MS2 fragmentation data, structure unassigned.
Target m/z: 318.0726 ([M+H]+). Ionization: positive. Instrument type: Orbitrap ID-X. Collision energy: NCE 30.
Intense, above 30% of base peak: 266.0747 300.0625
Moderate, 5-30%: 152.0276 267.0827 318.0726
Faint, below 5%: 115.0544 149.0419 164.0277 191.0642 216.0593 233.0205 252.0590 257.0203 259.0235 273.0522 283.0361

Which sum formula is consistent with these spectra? C15H15N3OS2. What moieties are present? alcohol; aniline nitrogen; pyridine; thiophene; thiazole. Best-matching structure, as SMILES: OC(CNc1nc2cnccc2s1)(c1cccs1)C1CC1.
